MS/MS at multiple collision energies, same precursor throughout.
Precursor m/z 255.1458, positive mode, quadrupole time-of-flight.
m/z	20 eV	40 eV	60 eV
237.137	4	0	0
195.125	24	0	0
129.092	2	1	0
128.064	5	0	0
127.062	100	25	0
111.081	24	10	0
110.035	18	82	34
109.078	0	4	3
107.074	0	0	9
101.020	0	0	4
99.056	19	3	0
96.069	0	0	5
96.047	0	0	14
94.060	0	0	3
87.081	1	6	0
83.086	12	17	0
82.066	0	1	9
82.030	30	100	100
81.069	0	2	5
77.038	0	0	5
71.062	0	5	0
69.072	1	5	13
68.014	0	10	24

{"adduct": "[M+H]+", "fragments": "195.125 C9H15N4O+; 127.062 C4H7N4O+; 111.081 C7H11O+; 110.035 C4H4N3O+; 83.086 C6H11+; 69.072 C5H9+", "formula": "C11H18N4O3", "smiles": "CCC(CC)(CC(=O)O)NC(=O)c1cn(C)nn1"}
